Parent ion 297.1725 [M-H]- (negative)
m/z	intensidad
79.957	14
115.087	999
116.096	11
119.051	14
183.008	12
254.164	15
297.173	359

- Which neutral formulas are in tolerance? C17H22N4O (+1.4 ppm), C17H30S2 (+3.0 ppm), C10H19FN10 (+6.6 ppm), C12H28FN2O3P (-8.0 ppm); 18 CHNOPSFCl formulas within 10 ppm
- Which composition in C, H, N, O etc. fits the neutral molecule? C17H22N4O
- Double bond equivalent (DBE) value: 9
- Predicted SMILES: CC(C)N(C)C(=O)NCc1ccc(Nc2ccncc2)cc1
- Which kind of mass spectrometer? Bruker timsTOF Pro 2
- Collision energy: stepped 20/40/60 eV
- Collision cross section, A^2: 186.5
